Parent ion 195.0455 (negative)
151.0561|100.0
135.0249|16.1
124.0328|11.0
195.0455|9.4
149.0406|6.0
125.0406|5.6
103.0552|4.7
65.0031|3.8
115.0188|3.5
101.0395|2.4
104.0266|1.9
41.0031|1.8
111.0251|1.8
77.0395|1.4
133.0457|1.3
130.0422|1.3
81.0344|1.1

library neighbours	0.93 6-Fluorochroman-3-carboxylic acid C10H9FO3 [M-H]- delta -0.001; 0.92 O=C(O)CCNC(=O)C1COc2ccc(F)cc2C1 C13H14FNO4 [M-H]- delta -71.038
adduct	[M-H]-
formula	C10H9FO3
fragments	151.0561 C9H8FO-, 135.0249 C8H4FO-, 124.0328 C7H5FO-
smiles	c1cc2c(cc1F)CCC(C(=O)O)O2
instrument	Orbitrap ID-X, MSn scans merged into one pseudo-MS2
collision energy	merged NCE 20/30/40/60
